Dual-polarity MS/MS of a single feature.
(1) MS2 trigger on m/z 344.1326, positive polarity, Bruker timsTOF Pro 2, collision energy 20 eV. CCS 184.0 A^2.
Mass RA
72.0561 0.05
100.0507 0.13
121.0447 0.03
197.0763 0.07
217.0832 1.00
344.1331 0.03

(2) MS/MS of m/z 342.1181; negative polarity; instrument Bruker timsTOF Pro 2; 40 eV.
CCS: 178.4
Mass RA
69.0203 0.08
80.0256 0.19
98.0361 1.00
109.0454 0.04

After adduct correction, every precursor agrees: 343.1253 from 344.1326 as [M+H]+; 343.1254 from 342.1181 as [M-H]-.
Which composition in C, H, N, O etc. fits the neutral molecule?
C17H15F2N5O
Annotated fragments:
from the [M-H]- precursor, 109.0454 C7H6F-, 69.0203 CHN4-
Output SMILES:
n1nncn1CC(=O)NC(Cc1cccc(F)c1)c1cccc(F)c1
Identify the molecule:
N-[1,2-bis(3-fluorophenyl)ethyl]-2-(1H-1,2,3,4-tetrazol-1-yl)acetamide
